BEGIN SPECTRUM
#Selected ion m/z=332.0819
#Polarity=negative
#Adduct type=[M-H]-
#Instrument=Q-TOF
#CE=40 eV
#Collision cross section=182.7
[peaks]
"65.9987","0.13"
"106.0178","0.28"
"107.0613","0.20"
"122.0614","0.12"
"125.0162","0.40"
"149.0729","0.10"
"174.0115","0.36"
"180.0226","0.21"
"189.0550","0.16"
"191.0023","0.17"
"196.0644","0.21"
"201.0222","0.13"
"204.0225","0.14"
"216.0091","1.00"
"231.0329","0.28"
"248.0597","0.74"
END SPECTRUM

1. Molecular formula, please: C16H16ClN3O3
2. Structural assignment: O=C(O)CN(Cc1ccc(Cl)cc1)C(=O)c1cnn(C2CC2)c1
3. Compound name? 2-{N-[(4-chlorophenyl)methyl]-1-(1-cyclopropyl-1H-pyrazol-4-yl)formamido}acetic acid
